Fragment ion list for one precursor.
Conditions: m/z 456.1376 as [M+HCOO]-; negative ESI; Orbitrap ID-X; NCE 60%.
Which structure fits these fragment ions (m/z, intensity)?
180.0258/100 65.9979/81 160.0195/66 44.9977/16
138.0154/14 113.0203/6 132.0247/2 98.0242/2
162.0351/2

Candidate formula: C22H19F2N3O3
Which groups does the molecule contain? amide; lactam; benzene ring; aryl fluoride
Enter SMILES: Cc1ccc(N2CC(C(=O)NCc3cc(-c4ccc(F)cc4F)on3)CC2=O)cc1
